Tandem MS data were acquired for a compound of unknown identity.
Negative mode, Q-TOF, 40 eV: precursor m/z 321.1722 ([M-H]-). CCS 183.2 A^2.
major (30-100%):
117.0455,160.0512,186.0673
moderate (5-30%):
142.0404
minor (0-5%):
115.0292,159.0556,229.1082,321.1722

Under [M-H]-, neutral M equals 321.1722 + 1.0073 = 322.1795 Da.
Formula: C19H22N4O, +0.4 ppm, RDBE 11 (one of 24 candidates at 10 ppm).
Diagnostic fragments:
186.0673 C10H8N3O-, loss of C9H13N
160.0512 C8H6N3O-, loss of C11H15N
159.0556 C9H7N2O-, loss of C10H14N2
142.0404 C8H4N3-, loss of C11H17NO
117.0455 C7H5N2-, loss of C12H16N2O
Observed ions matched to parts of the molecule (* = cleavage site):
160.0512 *NC(=O)c1cccc2cn[nH]c12
117.0455 *c1cccc2cn[nH]c12
Answer: C19H22N4O, CN(C)CC(Cc1ccccc1)NC(=O)c1cccc2cn[nH]c12
